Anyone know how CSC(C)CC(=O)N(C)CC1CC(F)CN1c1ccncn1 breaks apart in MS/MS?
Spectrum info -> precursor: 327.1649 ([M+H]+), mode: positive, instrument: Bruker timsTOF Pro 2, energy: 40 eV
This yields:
strong (>30%): 180.0935 160.0874 96.0814
medium (5-30%): 75.0270 211.1357 191.1296 89.0426 158.0717 82.0660 108.0563
weak (<5%): 133.0766 94.0657 279.1629 134.0728 132.0563 81.0580
CCS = 171.0
